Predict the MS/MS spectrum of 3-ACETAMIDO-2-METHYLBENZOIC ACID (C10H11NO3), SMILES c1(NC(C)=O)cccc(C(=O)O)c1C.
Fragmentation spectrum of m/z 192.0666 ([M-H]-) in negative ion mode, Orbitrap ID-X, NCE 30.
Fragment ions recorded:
148.076 100 C9H10NO-
132.045 3 C8H6NO-
130.066 12 C9H8N-
106.066 100 C7H8N-
58.029 19 C2H4NO-
41.998 2 CNO-
41.003 7 C2HO-
